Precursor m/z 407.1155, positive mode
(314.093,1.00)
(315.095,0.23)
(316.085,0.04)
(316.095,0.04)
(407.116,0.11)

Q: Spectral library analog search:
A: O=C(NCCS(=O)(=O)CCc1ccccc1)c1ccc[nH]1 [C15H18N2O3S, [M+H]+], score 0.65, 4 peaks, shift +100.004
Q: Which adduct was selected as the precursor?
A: [M+Na]+
Q: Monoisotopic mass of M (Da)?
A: 384.1256
Q: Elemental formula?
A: C19H20N4O3S
Q: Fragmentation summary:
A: 314.093 C14H17N3NaO2S+
Q: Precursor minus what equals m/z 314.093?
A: C5H3NO
Q: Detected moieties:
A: amide, piperidine, furan, thiazole
Q: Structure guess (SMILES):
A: c1(C(=O)NC2CCN(C(=O)c3csc(-c4ccc(C)o4)n3)CC2)ccc[nH]1
Q: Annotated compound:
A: N-{1-[2-(5-methylfuran-2-yl)-1,3-thiazole-4-carbonyl]piperidin-4-yl}-1H-pyrrole-2-carboxamide
Q: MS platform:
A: Bruker timsTOF Pro 2
Q: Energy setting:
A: 40 eV
Q: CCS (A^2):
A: 194.3
